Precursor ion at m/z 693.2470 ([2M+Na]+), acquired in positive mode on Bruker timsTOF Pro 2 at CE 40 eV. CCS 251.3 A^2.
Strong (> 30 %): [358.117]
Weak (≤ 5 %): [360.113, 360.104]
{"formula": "C14H20F3N3OS"}
